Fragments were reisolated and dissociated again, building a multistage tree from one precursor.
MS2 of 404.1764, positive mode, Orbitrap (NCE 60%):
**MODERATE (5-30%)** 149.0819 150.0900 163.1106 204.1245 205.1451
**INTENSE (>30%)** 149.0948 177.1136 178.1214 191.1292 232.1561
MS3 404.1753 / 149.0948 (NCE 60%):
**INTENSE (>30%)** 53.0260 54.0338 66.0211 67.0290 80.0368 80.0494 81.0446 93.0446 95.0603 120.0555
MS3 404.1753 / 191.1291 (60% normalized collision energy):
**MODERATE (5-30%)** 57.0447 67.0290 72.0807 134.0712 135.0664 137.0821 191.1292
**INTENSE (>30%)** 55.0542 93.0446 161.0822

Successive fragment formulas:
C19H26N5O3S+, minus C11H15N2O3S gives C8H11N3+
C19H26N5O3S+, minus C9H11NO3S gives C10H15N4+
adduct	[M+H]+
formula	C19H25N5O3S
smiles	CCC1CN2C=NC(N3CCN(S(=O)(=O)c4cccc(OC)c4)CC3)=CC2=N1
name	1-{2-ETHYL-2H,3H-IMIDAZO[1,2-C]PYRIMIDIN-7-YL}-4-(3-METHOXYBENZENESULFONYL)PIPERAZINE
